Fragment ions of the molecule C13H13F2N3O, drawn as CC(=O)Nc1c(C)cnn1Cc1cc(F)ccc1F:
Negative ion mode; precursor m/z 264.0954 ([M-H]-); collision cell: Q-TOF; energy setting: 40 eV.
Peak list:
200.0633,1.00
186.0478,0.97
174.0729,0.88
122.0369,0.65
202.0783,0.47
158.0415,0.32
134.0421,0.19
79.0306,0.16
93.0150,0.13
108.0562,0.09
83.0250,0.06
135.0360,0.06
